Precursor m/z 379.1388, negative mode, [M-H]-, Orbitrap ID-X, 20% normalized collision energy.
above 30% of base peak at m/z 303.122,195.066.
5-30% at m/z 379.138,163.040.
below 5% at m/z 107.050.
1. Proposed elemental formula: C19H24O8
2. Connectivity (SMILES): COC(=O)c1c(C)cc(OC2=C(C)C(=O)C(O)C(C)(OC)C2O)c(C)c1O
3. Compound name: methyl 4-(4,6-dihydroxy-5-methoxy-2,5-dimethyl-3-oxocyclohexen-1-yl)oxy-2-hydroxy-3,6-dimethylbenzoate
